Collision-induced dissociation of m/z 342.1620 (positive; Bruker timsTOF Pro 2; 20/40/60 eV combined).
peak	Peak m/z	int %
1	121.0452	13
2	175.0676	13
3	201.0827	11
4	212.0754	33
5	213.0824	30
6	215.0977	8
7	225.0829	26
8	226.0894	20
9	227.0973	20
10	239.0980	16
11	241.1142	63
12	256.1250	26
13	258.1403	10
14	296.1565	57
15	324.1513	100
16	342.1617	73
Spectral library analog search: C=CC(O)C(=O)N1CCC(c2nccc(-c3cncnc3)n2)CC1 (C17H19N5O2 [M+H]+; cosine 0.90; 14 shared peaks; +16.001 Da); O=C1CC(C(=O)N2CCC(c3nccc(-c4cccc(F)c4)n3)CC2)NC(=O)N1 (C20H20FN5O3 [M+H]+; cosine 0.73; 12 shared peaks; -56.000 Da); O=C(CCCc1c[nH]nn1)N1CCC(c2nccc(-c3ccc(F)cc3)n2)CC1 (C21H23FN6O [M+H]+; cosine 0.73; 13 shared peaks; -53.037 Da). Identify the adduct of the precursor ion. [M+H]+. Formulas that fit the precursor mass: C19H20FN3O2 (+2.3 ppm), C12H28N3O4PS (+2.7 ppm), C12H25FN3O5P (+9.2 ppm); 45 CHNOPSFCl formulas within 10 ppm. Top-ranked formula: C19H20FN3O2. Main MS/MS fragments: 324.1513 C19H19FN3O+; 296.1565 C18H19FN3+; 256.1250 C15H15FN3+; 241.1142 C15H14FN2+; 227.0973 C14H12FN2+; 225.0829 C14H10FN2+; 213.0824 C13H10FN2+; 212.0754 C13H9FN2+. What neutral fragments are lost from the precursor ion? H2O (water) to 324.1513. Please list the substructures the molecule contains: amide; alcohol; benzene ring; piperidine; pyrimidine; aryl fluoride. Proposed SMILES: C=CC(O)C(=O)N1CCC(c2nccc(-c3ccc(F)cc3)n2)CC1.
